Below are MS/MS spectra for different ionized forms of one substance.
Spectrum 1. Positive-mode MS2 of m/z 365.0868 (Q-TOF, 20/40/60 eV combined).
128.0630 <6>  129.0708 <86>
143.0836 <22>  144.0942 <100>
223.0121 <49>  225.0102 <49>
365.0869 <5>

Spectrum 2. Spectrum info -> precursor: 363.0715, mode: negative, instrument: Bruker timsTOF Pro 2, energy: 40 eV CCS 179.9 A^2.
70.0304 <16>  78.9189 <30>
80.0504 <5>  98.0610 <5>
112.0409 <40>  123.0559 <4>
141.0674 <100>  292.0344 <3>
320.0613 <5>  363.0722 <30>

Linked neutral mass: 364.0795 from 365.0868 as [M+H]+, 364.0788 from 363.0715 as [M-H]-
FORMULA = C17H21BrN2O2
FRAGMENTS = from the [M-H]- precursor, 141.0674 C6H9N2O2-; 112.0409 C5H6NO2-; 98.0610 C5H8NO-; 78.9189 Br-; 70.0304 C3H4NO-
SMILES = CC1(C)Cc2c(Br)cccc2C1NC(=O)C1CCC(=O)NC1
